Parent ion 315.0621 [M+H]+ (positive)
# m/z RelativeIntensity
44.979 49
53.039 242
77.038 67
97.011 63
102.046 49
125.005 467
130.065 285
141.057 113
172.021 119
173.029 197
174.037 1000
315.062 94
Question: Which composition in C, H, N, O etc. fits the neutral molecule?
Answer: C16H14N2OS2
Question: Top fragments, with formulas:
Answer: 174.037 C10H8NS+; 173.029 C10H7NS+; 172.021 C10H6NS+; 125.005 C6H5OS+; 97.011 C5H5S+; 77.038 C6H5+
Question: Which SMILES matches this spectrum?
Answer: Cc1ccc(C(=O)NCc2cccnc2-c2ccsc2)s1
Question: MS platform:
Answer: Orbitrap ID-X, MSn scans merged into one pseudo-MS2
Question: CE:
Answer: merged NCE 20/30/40/60
